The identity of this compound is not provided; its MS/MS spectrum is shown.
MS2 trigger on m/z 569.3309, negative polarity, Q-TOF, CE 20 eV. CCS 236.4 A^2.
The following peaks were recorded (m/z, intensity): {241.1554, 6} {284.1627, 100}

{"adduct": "[2M-H]-", "fragments": "284.1627 C13H22N3O4-; 241.1554 C12H21N2O3-", "formula": "C13H23N3O4", "smiles": "CC(C)CC(NC(=O)C1CCCN(C(N)=O)C1)C(=O)O"}
